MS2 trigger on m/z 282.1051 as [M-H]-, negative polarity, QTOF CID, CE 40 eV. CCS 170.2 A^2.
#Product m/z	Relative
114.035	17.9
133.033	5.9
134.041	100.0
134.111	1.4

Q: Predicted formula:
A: C16H14FN3O
Q: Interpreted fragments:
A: 134.041 C8H5FN-, 133.033 C8H4FN-, 114.035 C8H4N-
Q: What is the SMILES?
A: CC(NC(=O)c1cc2c(F)cccc2[nH]1)c1ccccn1
Q: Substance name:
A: 4-fluoro-N-[1-(pyridin-2-yl)ethyl]-1H-indole-2-carboxamide
